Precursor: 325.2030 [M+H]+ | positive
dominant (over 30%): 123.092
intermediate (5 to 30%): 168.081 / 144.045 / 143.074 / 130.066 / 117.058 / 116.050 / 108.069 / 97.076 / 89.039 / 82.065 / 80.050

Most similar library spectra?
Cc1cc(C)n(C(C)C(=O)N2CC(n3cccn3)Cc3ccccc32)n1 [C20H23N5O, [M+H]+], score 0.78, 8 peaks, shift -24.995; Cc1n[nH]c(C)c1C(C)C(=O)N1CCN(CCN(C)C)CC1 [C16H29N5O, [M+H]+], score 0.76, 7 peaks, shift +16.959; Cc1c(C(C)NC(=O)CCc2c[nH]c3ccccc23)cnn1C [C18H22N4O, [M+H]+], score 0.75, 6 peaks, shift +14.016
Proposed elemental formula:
C19H24N4O
Deduce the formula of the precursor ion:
C19H25N4O+
Q: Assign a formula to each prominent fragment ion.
144.045 C9H6NO+, 130.066 C9H8N+, 123.092 C7H11N2+, 117.058 C8H7N+, 97.076 C5H9N2+
Molecular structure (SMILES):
c1ccc2c(c1)cc(C(=O)NC(C)c1cn(C)nc1C)n2CCC
Instrument:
Bruker timsTOF Pro 2
CE:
60 eV
CCS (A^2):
189.0
